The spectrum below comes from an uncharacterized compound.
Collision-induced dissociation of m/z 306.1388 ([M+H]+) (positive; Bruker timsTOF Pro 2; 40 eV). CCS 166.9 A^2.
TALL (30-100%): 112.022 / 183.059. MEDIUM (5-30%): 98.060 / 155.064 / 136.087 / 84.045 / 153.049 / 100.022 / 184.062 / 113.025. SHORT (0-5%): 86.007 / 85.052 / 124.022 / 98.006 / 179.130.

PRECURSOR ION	C14H20N5OS+
FORMULA	C14H19N5OS
RDBE	8
GROUPS	tertiary amine, morpholine, thiazole
SMILES	Cc1nnc(CN2CCOC(c3nccs3)C2)n1C1CC1
